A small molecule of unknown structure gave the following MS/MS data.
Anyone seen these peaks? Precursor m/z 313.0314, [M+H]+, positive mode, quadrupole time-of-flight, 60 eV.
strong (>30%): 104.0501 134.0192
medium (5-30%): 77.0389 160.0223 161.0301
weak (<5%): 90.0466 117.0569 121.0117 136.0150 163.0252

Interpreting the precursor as [M+H]+ gives M = 313.0314 - 1.0073, i.e. 312.0241 Da.
Accurate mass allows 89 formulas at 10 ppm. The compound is C12H12N2O4S2 (+0.9 ppm, 8 rings plus double bonds).
Can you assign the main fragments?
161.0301 C9H7NS+, loss of C3H6NO4S
160.0223 C9H6NS+, loss of C3H7NO4S
77.0389 C6H5+, loss of C6H8N2O4S2; phenyl
Assigned: (2R)-2-(2-phenyl-1,3-thiazole-4-sulfonamido)propanoic acid / C12H12N2O4S2 / CC(NS(=O)(=O)c1csc(-c2ccccc2)n1)C(=O)O
